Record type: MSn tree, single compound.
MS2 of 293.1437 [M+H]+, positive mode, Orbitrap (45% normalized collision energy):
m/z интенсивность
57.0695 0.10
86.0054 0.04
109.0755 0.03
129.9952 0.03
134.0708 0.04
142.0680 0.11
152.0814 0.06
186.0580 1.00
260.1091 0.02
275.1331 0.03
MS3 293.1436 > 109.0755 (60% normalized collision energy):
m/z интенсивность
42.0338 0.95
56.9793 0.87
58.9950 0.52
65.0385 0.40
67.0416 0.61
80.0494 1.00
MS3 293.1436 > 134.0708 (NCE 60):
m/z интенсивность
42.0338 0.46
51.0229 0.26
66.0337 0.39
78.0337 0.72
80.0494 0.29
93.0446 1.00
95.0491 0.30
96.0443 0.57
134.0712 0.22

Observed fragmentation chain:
C14H21N4OS+ -(C8H12N2OS)-> C6H9N2+
C14H21N4OS+ -(C7H13NOS)-> C7H8N3+
{"formula": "C14H20N4OS", "smiles": "CCc1nn(C)cc1NC(=O)c1csc(C(C)(C)C)n1"}
